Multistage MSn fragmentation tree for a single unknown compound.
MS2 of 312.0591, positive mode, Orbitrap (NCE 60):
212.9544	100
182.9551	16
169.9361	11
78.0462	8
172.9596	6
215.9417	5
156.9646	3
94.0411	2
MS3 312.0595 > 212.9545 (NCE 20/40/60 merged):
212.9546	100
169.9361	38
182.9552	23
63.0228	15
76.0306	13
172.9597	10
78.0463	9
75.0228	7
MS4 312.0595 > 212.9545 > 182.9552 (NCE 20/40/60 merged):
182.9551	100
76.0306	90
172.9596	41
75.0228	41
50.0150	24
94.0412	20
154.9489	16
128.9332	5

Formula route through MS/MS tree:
C14H19BrNO2+ -(C6H13N)-> C8H6BrO2+
{"adduct": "[M+H]+", "formula": "C14H18BrNO2", "smiles": "COc1ccc(Br)cc1C(=O)N1CCCCCC1", "name": "azepan-1-yl(5-bromo-2-methoxyphenyl)methanone"}
